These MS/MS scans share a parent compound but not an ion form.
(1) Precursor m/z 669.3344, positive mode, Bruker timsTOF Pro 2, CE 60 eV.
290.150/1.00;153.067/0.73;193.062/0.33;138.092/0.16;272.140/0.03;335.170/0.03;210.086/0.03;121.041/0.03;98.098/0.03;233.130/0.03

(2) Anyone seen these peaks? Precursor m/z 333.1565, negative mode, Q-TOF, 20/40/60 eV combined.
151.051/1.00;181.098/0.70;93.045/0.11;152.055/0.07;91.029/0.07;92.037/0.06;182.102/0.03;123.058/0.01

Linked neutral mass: 334.1636 from 669.3344 as [2M+H]+; 334.1638 from 333.1565 as [M-H]-
Which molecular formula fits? C16H22N4O4
Q: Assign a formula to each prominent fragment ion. from the [2M+H]+ precursor, 290.150 C15H20N3O3+; 272.140 C15H18N3O2+; 193.062 C9H9N2O3+; 153.067 C7H9N2O2+; 138.092 C8H12NO+
What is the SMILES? COC(=O)c1cccc(NC(=O)CNC2(C(N)=O)CCCCC2)n1
